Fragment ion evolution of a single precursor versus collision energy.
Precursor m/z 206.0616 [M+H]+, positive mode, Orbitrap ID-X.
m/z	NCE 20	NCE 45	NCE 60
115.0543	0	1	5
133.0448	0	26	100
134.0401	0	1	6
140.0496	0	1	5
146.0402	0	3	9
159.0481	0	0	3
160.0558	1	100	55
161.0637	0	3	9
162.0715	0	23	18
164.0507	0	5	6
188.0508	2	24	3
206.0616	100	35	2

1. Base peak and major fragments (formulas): 188.0508 C11H7FNO+; 162.0715 C10H9FN+; 160.0558 C10H7FN+
2. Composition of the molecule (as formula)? C11H8FNO2
3. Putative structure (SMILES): Cc1nc2cc(F)ccc2cc1C(=O)O
